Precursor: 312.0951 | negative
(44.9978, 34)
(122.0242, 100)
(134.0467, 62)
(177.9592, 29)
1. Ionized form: [M+HCOO]-
2. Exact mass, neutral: 267.0968
3. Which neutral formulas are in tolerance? C10H13N5O4 (+0.5 ppm), C10H19ClFN3S (-1.2 ppm), C8H15F2N5OS (+1.3 ppm), C10H21NO3S2 (+2.3 ppm), C12H20Cl2FN (+4.5 ppm); 7 CHNOPSFCl formulas within 5 ppm
4. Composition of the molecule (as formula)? C10H13N5O4
5. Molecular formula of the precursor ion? C11H14N5O6-
6. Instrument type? Orbitrap ID-X
7. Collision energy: NCE 60%
